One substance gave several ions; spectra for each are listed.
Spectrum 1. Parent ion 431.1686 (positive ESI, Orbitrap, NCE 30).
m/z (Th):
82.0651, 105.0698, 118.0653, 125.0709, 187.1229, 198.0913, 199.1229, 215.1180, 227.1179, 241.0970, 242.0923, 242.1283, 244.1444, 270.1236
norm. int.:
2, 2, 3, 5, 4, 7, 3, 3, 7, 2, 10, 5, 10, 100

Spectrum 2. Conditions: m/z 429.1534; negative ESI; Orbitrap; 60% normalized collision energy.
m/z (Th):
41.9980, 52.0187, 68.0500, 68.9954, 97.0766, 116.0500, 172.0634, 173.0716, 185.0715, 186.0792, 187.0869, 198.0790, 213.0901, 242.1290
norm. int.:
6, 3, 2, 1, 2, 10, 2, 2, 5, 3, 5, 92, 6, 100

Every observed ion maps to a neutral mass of 430.1613 from 431.1686 as [M+H]+; 430.1607 from 429.1534 as [M-H]-.
1. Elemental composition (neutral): C22H21F3N4O2
2. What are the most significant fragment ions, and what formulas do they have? from the [M+H]+ precursor, 270.1236 C15H16N3O2+; 244.1444 C14H18N3O+; 242.0923 C13H12N3O2+; 227.1179 C14H15N2O+; 198.0913 C13H12NO+
3. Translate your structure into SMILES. Cc1cccc(C2=NC3(CCN(C(=O)Nc4ccccc4C(F)(F)F)CC3)NC2=O)c1
